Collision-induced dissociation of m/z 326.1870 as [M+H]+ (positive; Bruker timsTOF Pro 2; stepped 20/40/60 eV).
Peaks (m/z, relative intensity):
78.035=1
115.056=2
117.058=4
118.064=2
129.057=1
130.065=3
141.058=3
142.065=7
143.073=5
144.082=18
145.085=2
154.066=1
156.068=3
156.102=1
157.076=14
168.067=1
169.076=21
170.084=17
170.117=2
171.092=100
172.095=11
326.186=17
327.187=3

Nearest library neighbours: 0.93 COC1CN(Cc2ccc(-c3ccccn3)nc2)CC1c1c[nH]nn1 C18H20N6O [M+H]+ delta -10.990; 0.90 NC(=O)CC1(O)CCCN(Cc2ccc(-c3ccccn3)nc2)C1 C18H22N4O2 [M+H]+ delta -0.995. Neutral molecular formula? C19H23N3O2. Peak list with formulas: 171.092 C11H11N2+, 170.084 C11H10N2+, 169.076 C11H9N2+, 157.076 C10H9N2+, 144.082 C10H10N+, 143.073 C10H9N+, 142.065 C10H8N+, 117.058 C8H7N+. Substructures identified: carboxylic acid, tertiary amine, pyridine, piperidine. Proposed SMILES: O=C(O)CCC1CCN(Cc2ccc(-c3ccccn3)nc2)CC1. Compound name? 3-[1-({[2,2'-bipyridin]-5-yl}methyl)piperidin-4-yl]propanoic acid.
